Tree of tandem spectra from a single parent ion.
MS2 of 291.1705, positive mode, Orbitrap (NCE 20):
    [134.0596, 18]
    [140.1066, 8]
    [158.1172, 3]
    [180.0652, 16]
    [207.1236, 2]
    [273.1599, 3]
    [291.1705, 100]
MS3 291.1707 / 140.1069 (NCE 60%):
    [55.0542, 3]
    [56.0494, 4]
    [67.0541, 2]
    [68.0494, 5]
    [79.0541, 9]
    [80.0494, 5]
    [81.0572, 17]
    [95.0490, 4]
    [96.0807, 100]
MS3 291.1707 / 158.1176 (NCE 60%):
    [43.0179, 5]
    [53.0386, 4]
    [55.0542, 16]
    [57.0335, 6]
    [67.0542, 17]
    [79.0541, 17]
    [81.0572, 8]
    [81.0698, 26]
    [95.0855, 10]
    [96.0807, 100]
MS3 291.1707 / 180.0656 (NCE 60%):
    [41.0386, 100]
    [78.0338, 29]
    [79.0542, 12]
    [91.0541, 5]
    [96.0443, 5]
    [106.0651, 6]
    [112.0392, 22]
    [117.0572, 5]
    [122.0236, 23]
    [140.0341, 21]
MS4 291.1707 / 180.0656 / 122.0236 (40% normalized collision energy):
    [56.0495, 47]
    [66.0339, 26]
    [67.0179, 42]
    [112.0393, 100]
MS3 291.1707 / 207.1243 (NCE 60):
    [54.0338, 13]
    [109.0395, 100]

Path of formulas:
C16H23N2O3+, minus C8H9NO2 gives C8H14NO+
C16H23N2O3+, minus C8H7NO gives C8H16NO2+
Adduct	[M+H]+
Formula	C16H22N2O3
Smiles	O=C(O)CCC1CCCN(C(=O)CCc2cccnc2)C1
